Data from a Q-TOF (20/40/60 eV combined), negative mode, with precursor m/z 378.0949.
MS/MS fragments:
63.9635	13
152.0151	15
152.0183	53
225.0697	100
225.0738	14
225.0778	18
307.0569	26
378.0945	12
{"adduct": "[M-H]-", "fragments": "307.0569 C14H15N2O2S2-; 225.0697 C10H13N2O2S-; 152.0183 C7H6NOS-", "formula": "C17H21N3O3S2", "rdbe": "9", "groups": "amide, sulfonamide, pyridine, thiophene", "name": "N-[(5-{cyclopropyl[1-(pyridin-2-yl)ethyl]sulfamoyl}thiophen-2-yl)methyl]acetamide", "smiles": "c1cccnc1C(C)N(C1CC1)S(=O)(=O)c1ccc(CNC(C)=O)s1"}
